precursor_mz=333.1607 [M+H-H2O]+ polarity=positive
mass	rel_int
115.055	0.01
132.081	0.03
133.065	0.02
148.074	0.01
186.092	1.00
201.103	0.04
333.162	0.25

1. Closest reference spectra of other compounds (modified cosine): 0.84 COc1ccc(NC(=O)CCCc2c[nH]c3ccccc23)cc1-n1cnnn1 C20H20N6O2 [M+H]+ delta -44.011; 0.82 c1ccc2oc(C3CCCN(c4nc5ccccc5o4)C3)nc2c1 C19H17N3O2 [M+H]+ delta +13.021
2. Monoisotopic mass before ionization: 350.1630
3. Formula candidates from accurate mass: C21H22N2O3 (+2.7 ppm), C10H22N8O6 (-6.4 ppm), C21H25ClF2 (+7.7 ppm); 55 CHNOPSFCl formulas within 10 ppm
4. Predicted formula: C21H22N2O3
5. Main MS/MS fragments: 201.103 C12H13N2O+, 186.092 C12H12NO+
6. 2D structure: C1CC(=O)N(CCC(=O)NC2c3ccccc3CC2O)c2ccccc21
7. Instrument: Bruker timsTOF Pro 2
8. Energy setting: 20 eV
9. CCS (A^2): 188.9
